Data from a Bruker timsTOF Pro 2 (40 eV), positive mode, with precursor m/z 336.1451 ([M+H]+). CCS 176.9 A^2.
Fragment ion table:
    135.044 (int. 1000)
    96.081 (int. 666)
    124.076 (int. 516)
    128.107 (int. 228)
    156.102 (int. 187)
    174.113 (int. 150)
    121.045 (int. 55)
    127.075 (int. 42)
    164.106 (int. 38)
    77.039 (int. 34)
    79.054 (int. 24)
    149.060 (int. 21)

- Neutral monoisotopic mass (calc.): 335.1369
- Precursor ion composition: C17H22NO6+
- What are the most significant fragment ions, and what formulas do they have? 135.044 C8H7O2+, 124.076 C7H10NO+, 96.081 C6H10N+
- Deduce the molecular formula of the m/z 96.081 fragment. C6H10N+
- Which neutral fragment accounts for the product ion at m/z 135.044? C9H15NO4
- Identify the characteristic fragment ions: 135.044 = methylenedioxybenzyl or methoxybenzoyl, 77.039 = phenyl
- State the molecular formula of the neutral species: C17H21NO6
- Rings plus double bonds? 8
- Functional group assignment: carboxylic acid; amide; methoxy; benzene ring; piperidine
- Structural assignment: COCC1(C(=O)O)CCCN(C(=O)Cc2ccc3c(c2)OCO3)C1
- Annotated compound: 1-[2-(1,3-dioxaindan-5-yl)acetyl]-3-(methoxymethyl)piperidine-3-carboxylic acid
